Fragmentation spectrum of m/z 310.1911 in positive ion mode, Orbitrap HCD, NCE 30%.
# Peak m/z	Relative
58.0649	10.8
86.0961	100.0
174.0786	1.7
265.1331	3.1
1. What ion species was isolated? [M+H]+
2. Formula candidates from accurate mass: C19H23N3O (-0.9 ppm), C11H27N5O3S (+1.2 ppm), C11H25ClFN7 (-1.9 ppm), C14H23F4N3 (+3.3 ppm), C12H20FN9 (+4.1 ppm); 7 CHNOPSFCl formulas within 5 ppm
3. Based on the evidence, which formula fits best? C19H23N3O
4. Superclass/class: Organoheterocyclic compounds > Benzopyrazoles > Indazoles
5. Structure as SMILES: CN(C)CCCOc1nn(Cc2ccccc2)c2ccccc12
6. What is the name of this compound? Benzydamine
